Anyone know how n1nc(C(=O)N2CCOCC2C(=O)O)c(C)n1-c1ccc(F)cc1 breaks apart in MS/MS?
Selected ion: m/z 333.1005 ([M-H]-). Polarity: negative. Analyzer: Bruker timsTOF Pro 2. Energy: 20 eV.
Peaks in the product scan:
+++, > 30 %: [333.0998,289.1101,176.0627]
++, 5–30 %: [220.0543,148.0557]
+, ≤ 5 %: [202.0430,192.0433,146.0415]
Ion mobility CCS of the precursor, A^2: 182.5
